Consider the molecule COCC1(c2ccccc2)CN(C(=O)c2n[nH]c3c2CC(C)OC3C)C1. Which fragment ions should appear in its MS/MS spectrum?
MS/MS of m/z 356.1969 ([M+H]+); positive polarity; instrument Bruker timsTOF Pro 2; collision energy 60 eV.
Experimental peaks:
dominant [30-100%]: 135.056 | intermediate [5-30%]: 77.040 91.055 128.063 129.070 179.082 | minor [0-5%]: 67.019 80.051 127.055
CCS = 189.5
